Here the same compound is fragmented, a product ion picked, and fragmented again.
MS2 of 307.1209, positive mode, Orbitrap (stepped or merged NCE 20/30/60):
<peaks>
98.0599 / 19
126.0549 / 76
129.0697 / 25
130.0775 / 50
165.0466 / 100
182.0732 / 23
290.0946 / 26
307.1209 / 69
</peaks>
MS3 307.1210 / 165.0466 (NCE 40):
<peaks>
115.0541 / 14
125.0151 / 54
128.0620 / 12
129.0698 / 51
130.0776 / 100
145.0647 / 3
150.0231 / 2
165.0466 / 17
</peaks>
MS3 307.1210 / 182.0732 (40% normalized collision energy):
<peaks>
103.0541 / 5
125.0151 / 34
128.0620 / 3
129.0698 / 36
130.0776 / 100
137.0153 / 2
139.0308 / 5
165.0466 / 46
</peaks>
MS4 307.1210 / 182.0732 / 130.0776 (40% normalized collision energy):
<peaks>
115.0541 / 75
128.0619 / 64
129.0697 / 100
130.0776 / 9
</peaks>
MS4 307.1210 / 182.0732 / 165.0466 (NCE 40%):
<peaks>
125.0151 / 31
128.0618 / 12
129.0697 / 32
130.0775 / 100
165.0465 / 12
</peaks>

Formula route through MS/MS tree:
C16H20ClN2O2+, minus C6H10N2O2 gives C10H10Cl+
C16H20ClN2O2+, minus C6H7NO2 gives C10H13ClN+, minus ClH3N gives C10H10+
C16H20ClN2O2+, minus C6H7NO2 gives C10H13ClN+, minus H3N gives C10H10Cl+
PRECURSOR_TYPE:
[M+H]+
Elemental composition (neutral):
C16H19ClN2O2
Enter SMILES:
O=C1CC(C(=O)N2CCCC2c2ccc(Cl)cc2)CCN1
